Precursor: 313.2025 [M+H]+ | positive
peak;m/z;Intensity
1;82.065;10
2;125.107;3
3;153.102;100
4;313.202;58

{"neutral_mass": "312.1950", "candidate_formulas": "C18H24N4O (+0.7 ppm), C8H22F2N10O (+2.0 ppm), C18H32S2 (+2.2 ppm), C15H25FN4O2 (-3.0 ppm), C17H28O5 (+5.0 ppm); 10 CHNOPSFCl formulas within 5 ppm", "formula": "C18H24N4O", "smiles": "CC(C)c1nc2ccccc2n1C1CN(C2CCCNC2=O)C1", "instrument": "Orbitrap ID-X", "collision_energy": "NCE 20%"}
